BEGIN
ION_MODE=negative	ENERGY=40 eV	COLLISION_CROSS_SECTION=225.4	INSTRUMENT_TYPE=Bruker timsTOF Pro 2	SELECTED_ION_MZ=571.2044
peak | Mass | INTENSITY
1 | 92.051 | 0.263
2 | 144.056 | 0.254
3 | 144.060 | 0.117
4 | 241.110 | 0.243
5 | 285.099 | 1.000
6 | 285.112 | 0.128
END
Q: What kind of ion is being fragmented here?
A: [2M-H]-
Q: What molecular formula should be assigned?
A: C14H14N4O3
Q: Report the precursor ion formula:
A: C28H27N8O6-
Q: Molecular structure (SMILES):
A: O=C(O)C1CCN(C(=O)c2cnn(-c3ccccc3)n2)C1
